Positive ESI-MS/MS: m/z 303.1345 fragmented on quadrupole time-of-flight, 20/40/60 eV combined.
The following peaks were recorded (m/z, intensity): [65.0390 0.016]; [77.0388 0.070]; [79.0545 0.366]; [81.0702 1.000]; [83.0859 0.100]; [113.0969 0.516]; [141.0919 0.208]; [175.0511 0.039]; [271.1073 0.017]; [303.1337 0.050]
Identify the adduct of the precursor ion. [M+H]+
State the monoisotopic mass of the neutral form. 302.1267
Elemental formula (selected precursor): C16H19N2O4+
Loss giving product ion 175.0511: C7H12O2
Which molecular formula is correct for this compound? C16H18N2O4
Index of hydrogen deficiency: 9
Detected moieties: methoxy; benzene ring
Elucidated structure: COCCC1(c2nc(-c3ccc4c(c3)OCO4)no2)CCC1
